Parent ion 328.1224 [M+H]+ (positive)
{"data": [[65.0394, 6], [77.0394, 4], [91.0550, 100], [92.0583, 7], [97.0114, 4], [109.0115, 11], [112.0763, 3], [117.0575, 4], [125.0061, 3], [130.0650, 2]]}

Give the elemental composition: C15H21NO5S
Key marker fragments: 91.0550 = benzyl/tropylium; 77.0394 = phenyl
Detected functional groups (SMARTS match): methoxy, sulfonamide, benzene ring, morpholine
Can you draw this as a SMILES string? COCc1ccccc1S(=O)(=O)N1CCOC2(CCOC2)C1
Instrument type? Bruker timsTOF Pro 2
CE: 60 eV
